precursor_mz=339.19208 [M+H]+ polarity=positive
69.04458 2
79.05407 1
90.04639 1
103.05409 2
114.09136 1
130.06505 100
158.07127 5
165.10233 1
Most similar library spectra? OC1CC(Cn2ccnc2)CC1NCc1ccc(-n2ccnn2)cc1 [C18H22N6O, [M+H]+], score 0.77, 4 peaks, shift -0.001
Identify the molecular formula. C18H22N6O
Give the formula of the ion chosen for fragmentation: C18H23N6O+
In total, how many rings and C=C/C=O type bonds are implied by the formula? 11
Putative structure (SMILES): OC1CC(Cn2cccn2)CC1NCc1ccc(-n2ccnn2)cc1
Instrument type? Orbitrap ID-X
Which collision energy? NCE 30
